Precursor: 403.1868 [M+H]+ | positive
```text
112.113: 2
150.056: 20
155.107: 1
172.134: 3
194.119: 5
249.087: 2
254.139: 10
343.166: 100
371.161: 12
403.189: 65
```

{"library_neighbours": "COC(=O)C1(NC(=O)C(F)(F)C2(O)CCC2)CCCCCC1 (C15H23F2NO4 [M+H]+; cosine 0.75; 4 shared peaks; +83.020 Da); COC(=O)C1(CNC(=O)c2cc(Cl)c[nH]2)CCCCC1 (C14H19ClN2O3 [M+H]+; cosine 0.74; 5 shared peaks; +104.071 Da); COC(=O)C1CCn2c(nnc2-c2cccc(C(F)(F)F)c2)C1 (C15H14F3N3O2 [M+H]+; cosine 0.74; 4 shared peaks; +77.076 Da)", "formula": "C21H26N2O6", "fragments": "371.161 C20H23N2O5+, 343.166 C19H23N2O4+, 254.139 C13H20NO4+, 194.119 C11H16NO2+, 150.056 C8H8NO2+", "smiles": "O1COc2ccc(N3CC(C(=O)NC4(C(=O)OC)CCC(C)CC4)CC3=O)cc21", "instrument": "Bruker timsTOF Pro 2", "collision_energy": "20 eV", "ccs": "199.1"}
